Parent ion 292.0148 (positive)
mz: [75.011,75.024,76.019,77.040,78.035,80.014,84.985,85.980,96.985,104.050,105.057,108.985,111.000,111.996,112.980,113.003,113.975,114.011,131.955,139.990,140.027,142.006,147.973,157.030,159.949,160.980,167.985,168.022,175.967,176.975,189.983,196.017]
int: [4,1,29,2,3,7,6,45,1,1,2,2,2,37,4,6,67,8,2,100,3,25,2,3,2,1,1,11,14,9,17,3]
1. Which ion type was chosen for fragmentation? [M+H]+
2. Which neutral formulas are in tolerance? C12H7Cl2N5 (-1.1 ppm), C6H8ClF2N3O6 (+1.9 ppm), C7H4ClF2N7O2 (-2.7 ppm), C11H11Cl2NO4 (+3.5 ppm), C10H11ClNO5P (+4.1 ppm); 54 CHNOPSFCl formulas within 10 ppm
3. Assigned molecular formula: C11H11Cl2NO4
4. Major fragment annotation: 189.983 C7H6Cl2NO+; 175.967 C6H4Cl2NO+; 168.022 C8H7ClNO+; 142.006 C6H5ClNO+; 140.027 C7H7ClN+; 139.990 C6H3ClNO+; 80.014 C4H2NO+
5. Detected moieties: carboxylic acid, amide, methoxy, benzene ring, aryl chloride
6. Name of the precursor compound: 2-[(3,5-dichloro-4-methoxyphenyl)carbamoyl]-2-methylacetic acid
7. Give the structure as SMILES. COc1c(Cl)cc(NC(=O)C(C)C(=O)O)cc1Cl
8. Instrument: Bruker timsTOF Pro 2
9. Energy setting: 60 eV
